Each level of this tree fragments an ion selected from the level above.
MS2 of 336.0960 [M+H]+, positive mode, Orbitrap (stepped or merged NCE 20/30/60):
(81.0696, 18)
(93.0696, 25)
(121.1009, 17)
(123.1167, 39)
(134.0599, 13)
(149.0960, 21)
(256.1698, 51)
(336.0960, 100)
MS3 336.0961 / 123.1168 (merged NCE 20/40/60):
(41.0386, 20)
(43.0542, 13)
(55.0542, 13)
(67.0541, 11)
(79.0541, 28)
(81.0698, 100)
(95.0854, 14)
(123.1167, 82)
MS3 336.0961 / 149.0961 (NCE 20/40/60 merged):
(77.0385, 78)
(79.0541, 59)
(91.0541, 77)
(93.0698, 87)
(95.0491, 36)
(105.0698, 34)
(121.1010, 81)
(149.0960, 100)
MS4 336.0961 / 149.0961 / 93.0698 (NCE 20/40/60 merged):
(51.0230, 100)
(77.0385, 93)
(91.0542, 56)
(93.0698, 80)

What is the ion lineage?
C17H23BrNO+, minus C8H8BrNO gives C9H15+
C17H23BrNO+, minus C7H10BrN gives C10H13O+, minus C3H4O gives C7H9+
Question: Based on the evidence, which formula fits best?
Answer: C17H22BrNO
Question: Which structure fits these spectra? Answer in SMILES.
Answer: c1(NC(=O)C23CCC(C)(C2Br)C3(C)C)cccc(C)c1
Question: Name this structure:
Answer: 6-bromo-4,5,5-trimethyl-N-(3-methylphenyl)bicyclo[2.1.1]hexane-1-carboxamide
